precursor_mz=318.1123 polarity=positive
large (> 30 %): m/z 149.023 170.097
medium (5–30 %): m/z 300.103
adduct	[M+H]+
formula	C20H15NO3
class	Anilides
name	Kartogenin
smiles	O=C(O)c1ccccc1C(=O)Nc1ccc(-c2ccccc2)cc1
instrument	Orbitrap ID-X
collision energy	NCE 15%
